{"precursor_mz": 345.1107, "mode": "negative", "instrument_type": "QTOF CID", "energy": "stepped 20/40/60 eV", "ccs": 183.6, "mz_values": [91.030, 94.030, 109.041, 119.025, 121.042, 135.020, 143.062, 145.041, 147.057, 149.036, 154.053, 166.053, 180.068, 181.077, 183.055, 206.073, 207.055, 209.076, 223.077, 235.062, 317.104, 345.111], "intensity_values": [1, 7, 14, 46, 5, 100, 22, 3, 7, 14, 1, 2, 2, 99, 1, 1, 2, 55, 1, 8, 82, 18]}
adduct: [M-H]-
formula: C18H14N6O2
fragments: 135.020 C6H3N2O2-; 119.025 C6H3N2O-; 109.041 C5H5N2O-
groups: amide, benzene ring, pyridine
name: N-(3-hydroxypyridin-2-yl)-5-methyl-1-(quinolin-5-yl)-1H-1,2,3-triazole-4-carboxamide
smiles: Cc1c(C(=O)Nc2ncccc2O)nnn1-c1cccc2ncccc12
